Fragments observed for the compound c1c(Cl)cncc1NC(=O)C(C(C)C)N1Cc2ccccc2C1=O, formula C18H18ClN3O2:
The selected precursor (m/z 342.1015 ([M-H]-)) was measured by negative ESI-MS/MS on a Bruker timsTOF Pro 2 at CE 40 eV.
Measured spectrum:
peaks = [
    (127.007, 100),
    (132.046, 22),
    (186.092, 14),
    (188.108, 2),
    (242.026, 28),
    (342.101, 3)
]
CCS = 185.2
